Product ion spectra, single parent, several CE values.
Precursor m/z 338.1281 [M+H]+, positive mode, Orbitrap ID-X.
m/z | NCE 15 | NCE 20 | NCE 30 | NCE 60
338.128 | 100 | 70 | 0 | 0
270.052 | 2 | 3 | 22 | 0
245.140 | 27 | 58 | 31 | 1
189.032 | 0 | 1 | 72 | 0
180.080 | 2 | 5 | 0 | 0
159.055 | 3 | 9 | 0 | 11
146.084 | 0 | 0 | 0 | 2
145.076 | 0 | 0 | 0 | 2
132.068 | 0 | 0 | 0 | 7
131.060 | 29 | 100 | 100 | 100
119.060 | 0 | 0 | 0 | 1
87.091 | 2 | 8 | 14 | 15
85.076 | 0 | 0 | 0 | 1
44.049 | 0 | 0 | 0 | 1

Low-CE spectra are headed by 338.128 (C14H20N5O3S+); high-CE spectra are headed by 131.060 (C8H7N2+).
Which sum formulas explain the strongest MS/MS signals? 245.140 C13H17N4O+; 189.032 C6H9N2O3S+; 159.055 C9H7N2O+; 131.060 C8H7N2+; 87.091 C4H11N2+. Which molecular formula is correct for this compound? C14H19N5O3S. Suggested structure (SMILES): CNS(=O)(=O)N1CCN(C(=O)Cc2c[nH]c3ncccc23)CC1.
